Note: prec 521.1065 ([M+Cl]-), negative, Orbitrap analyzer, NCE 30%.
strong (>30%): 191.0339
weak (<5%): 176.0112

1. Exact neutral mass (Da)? 486.1373
2. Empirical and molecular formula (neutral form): C21H26O13
3. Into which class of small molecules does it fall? Coumarins and derivatives
4. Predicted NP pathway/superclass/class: Shikimates and Phenylpropanoids; Coumarins; Simple coumarins
5. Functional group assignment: alcohol, methoxy, glycoside, benzene ring
6. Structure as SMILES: c12cc(OC3OC(COC4OCC(O)C(O)C4O)C(O)C(O)C3O)c(OC)cc1ccc(=O)o2
7. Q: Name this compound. Fabiatrin
